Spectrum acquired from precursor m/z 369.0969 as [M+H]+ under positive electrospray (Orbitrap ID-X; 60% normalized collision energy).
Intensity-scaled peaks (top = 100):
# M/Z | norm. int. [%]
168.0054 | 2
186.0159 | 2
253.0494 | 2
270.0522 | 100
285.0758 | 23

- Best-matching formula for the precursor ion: C20H17O7+
- Major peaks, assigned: 285.0758 C16H13O5+
- Formula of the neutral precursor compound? C20H16O7
- 2D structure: COc1c(OC(C)=O)cc(OC(C)=O)c2c(=O)cc(-c3ccccc3)oc12
- Give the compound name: 5,7-Diacetoxy-8-methoxyflavone
